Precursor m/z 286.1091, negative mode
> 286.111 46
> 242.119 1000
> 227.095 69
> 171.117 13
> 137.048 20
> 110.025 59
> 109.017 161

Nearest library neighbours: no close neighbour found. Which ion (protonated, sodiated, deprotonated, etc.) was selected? [M-H]-. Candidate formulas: C16H17NO4 (+2.2 ppm), C14H14FN5O (-6.5 ppm), C8H22ClN5O2S (-6.6 ppm), C13H21NO4S (-9.6 ppm); 30 CHNOPSFCl formulas within 10 ppm. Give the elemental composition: C16H17NO4. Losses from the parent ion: CO2 (carbon dioxide) to 242.119. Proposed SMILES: Cc1cccc(C(C)(C)NC(=O)c2cc(C(=O)O)co2)c1. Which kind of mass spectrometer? Bruker timsTOF Pro 2. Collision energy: 20 eV. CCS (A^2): 184.2.
